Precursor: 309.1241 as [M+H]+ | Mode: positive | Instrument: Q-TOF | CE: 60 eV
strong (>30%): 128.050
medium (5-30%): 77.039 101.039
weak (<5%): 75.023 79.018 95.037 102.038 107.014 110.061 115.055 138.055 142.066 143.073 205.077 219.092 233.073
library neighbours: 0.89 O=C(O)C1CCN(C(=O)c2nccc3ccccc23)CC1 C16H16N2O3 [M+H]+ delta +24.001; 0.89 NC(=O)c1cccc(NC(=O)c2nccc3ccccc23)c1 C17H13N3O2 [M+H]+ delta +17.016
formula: C18H16N2O3
fragments: 138.055 C7H8NO2+; 128.050 C9H6N+; 77.039 C6H5+; 75.023 C6H3+
smiles: COc1ccc(NC(=O)c2nccc3ccccc23)c(OC)c1
